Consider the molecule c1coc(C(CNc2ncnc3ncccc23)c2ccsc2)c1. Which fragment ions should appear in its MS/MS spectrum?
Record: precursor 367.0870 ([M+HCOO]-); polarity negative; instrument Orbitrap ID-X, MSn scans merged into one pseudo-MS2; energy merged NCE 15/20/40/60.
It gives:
56.980 (34), 91.030 (24), 106.996 (44), 118.041 (151), 133.012 (64), 135.027 (452), 145.052 (999), 158.060 (320), 163.022 (433), 321.081 (651)
